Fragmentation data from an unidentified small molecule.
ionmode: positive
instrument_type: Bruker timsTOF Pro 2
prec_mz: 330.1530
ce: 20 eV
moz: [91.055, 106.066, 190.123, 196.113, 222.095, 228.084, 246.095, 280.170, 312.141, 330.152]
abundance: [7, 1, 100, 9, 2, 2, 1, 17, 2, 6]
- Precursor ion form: [M+H]+
- Determine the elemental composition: C19H23NO2S
- What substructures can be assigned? amide, benzene ring
- Structure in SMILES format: CCC(C)C(=O)Nc1cccc(CS(=O)Cc2ccccc2)c1
